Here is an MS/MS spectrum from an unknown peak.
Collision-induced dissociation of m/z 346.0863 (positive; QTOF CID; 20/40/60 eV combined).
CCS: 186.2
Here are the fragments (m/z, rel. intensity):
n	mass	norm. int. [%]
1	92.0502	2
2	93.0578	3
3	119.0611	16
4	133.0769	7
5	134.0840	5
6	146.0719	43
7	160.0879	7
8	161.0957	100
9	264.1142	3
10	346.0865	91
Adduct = [M+H]+
Precursor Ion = C16H16N3O4S+
Fragments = 160.0879 C9H10N3+; 146.0719 C8H8N3+; 133.0769 C8H9N2+
Formula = C16H15N3O4S
Rdbe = 11
Smiles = Cc1c2ccc(NS(=O)(=O)c3ccc(C(=O)O)cc3)cc2nn1C
Name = 4-[(2,3-dimethyl-2H-indazol-6-yl)sulfamoyl]benzoic acid
